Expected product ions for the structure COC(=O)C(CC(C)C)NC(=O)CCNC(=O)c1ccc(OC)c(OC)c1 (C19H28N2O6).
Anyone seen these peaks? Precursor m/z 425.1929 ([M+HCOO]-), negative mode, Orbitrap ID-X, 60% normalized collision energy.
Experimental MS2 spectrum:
strong (>30%): 41.998 [CNO-] 44.998 [CHO2-]
medium (5-30%): 110.097 [C7H12N-] 123.044 [C7H7O2-] 154.086 [C8H12NO2-] 166.086 [C9H12NO2-] 180.065 [C9H10NO3-] 244.120 259.143 [C15H19N2O2-]
weak (<5%): 81.021 [C4H3NO-] 109.016 [C5H3NO2-] 118.029 [C7H4NO-] 135.092 [C8H11N2-] 137.107 [C8H13N2-] 138.091 [C8H12NO-]
